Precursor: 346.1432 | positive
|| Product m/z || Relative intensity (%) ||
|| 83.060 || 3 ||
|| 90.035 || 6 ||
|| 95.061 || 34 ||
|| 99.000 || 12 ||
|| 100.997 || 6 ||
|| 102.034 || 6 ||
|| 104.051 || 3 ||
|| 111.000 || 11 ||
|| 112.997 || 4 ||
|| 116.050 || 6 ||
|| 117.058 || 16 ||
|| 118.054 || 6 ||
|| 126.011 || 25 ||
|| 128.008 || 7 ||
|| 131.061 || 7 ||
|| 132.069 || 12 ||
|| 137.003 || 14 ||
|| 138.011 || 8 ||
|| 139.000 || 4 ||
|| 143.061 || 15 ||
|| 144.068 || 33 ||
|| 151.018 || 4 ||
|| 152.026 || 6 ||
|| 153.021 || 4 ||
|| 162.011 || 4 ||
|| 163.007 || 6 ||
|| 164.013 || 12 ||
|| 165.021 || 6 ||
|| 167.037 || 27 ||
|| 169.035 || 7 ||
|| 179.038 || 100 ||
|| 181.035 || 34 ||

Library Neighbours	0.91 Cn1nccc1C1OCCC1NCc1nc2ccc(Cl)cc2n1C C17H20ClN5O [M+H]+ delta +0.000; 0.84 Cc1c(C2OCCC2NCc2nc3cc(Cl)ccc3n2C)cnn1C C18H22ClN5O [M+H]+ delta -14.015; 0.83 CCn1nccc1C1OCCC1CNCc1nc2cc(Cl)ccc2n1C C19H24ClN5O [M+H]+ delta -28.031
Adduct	[M+H]+
Candidate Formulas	C17H20ClN5O (+0.8 ppm), C17H19F4NO2 (+2.1 ppm), C15H24FN3OS2 (+4.2 ppm), C12H20FN7O2S (-6.9 ppm); 65 CHNOPSFCl formulas within 10 ppm
Formula	C17H20ClN5O
Smiles	Cn1nccc1C1OCCC1NCc1nc2cc(Cl)ccc2n1C
Instrument	Bruker timsTOF Pro 2
Collision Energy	60 eV
Ccs	176.3
